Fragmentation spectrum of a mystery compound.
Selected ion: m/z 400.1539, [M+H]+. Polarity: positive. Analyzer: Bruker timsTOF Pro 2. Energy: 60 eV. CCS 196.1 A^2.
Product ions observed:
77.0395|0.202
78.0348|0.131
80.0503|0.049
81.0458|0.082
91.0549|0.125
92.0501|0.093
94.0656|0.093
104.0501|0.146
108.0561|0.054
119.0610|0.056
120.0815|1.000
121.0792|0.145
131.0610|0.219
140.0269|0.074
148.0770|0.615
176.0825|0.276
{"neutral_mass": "399.1462", "precursor_ion": "C20H23ClN5O2+", "fragments": "176.0825 C9H10N3O+, 148.0770 C9H10NO+, 120.0815 C8H10N+", "formula": "C20H22ClN5O2", "rdbe": "12", "smiles": "CN(C(=O)c1ccc(N2CCCC2)nn1)C1CCN(c2ccccc2Cl)C1=O", "name": "N-[1-(2-chlorophenyl)-2-oxopyrrolidin-3-yl]-N-methyl-6-(pyrrolidin-1-yl)pyridazine-3-carboxamide"}
